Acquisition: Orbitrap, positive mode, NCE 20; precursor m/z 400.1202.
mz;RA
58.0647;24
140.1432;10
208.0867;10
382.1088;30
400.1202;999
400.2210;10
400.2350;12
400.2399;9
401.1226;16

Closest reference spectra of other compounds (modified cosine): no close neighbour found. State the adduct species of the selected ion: [M+H]+. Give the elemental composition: C22H14FN5O2. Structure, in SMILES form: O=C(O)c1ccc(-c2cnc3ncc(Cc4ccc5ncccc5c4)n3n2)cc1F.
